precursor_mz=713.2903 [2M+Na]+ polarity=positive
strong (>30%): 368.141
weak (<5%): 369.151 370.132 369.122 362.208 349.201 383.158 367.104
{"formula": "C18H23N3O2S", "instrument": "Bruker timsTOF Pro 2", "collision_energy": "20/40/60 eV combined", "ccs": "259.1"}
